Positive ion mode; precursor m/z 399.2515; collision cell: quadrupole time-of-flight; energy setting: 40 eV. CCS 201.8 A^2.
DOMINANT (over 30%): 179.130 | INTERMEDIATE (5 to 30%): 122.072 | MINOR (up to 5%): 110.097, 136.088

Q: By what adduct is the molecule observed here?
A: [M+H]+
Q: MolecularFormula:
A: C21H30N6O2
Q: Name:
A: N-{[(2-ethylphenyl)carbamoyl]methyl}-N-methyl-2-[4-(4H-1,2,4-triazol-3-yl)piperidin-1-yl]propanamide
Q: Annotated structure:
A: CCc1ccccc1NC(=O)CN(C)C(=O)C(C)N1CCC(c2nnc[nH]2)CC1
